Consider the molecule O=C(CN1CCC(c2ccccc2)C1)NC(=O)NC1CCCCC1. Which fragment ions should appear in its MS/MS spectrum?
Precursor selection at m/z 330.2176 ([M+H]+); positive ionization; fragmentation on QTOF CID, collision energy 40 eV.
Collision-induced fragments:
Big peaks (>30%): m/z 160.113 [C11H14N+]
Mid-size peaks (5-30%): m/z 231.113 [C13H15N2O2+] 131.086 [C10H11+] 91.055 [C7H7+] 85.040 [C3H5N2O+]
Small peaks (<5%): m/z 205.134 [C12H17N2O+]
CCS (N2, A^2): 192.0
